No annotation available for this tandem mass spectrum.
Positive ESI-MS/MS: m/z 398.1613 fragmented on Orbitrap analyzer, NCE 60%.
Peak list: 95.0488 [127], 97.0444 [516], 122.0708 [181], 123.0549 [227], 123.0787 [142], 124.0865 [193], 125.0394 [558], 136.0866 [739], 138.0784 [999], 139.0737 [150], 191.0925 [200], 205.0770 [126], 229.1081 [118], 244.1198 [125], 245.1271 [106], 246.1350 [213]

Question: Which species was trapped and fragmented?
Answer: [M+H]+
Question: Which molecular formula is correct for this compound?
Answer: C20H20FN5O3
Question: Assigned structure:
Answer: Cc1[nH]c(-n2nc(C3CC3)cc2NC(=O)COc2ccccc2F)nc(=O)c1C
